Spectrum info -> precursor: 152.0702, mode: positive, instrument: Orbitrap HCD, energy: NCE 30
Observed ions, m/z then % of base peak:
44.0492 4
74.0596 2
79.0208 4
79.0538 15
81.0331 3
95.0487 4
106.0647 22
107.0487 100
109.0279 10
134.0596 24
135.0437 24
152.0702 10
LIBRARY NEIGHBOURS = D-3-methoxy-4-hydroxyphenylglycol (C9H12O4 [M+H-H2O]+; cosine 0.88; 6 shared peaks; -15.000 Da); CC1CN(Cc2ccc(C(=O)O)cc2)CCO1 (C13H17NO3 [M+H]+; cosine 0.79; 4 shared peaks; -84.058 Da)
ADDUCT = [M+H-H2O]+
FORMULA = C8H11NO3
FRAGMENTS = 135.0437 C8H7O2+, 134.0596 C8H8NO+, 107.0487 C7H7O+, 106.0647 C7H8N+, 79.0538 C6H7+
NP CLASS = Alkaloids / Tyrosine alkaloids
NAME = norepinephrine
SMILES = NCC(O)c1ccc(O)c(O)c1
REPORTED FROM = Vicia faba, Portulaca oleracea, Homo sapiens and 1 more
